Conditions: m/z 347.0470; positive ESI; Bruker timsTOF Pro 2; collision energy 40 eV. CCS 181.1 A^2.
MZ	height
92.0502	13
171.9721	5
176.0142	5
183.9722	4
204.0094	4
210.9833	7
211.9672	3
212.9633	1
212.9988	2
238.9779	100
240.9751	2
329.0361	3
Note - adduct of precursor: [M+H]+
Fragmentation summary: 238.9779 C10H5Cl2N2O+, 210.9833 C9H5Cl2N2+, 92.0502 C6H6N+
Write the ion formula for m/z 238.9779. C10H5Cl2N2O+
Proposed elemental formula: C16H12Cl2N4O
How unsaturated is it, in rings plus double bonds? 12
Which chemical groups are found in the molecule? amide; benzene ring; pyridine; pyrazole; aryl chloride
Deduced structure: Cc1cccnc1NC(=O)c1cnn(-c2ccc(Cl)cc2Cl)c1
